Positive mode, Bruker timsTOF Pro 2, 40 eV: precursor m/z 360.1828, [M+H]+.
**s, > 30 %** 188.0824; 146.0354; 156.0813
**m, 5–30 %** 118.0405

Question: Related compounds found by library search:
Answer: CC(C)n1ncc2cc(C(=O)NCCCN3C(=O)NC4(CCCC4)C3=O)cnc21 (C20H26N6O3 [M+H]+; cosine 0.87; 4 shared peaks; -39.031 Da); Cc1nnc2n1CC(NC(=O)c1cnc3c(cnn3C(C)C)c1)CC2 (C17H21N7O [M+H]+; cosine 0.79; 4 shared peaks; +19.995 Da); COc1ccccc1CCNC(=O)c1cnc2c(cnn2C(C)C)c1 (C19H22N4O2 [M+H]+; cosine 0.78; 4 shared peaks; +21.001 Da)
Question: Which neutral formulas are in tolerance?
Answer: C21H21N5O (+2.5 ppm), C10H29N7O3S2 (-5.0 ppm), C18H25N5OS (-6.8 ppm), C18H27F2NO2S (+6.9 ppm); 48 CHNOPSFCl formulas within 10 ppm
Question: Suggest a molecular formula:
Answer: C21H21N5O
Question: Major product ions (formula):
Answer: 188.0824 C10H10N3O+, 156.0813 C11H10N+, 146.0354 C7H4N3O+
Question: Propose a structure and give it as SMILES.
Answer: CC(C)n1ncc2cc(C(=O)NCCc3cccc4cccnc34)cnc21
Question: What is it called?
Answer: 1-(propan-2-yl)-N-[2-(quinolin-8-yl)ethyl]-1H-pyrazolo[3,4-b]pyridine-5-carboxamide
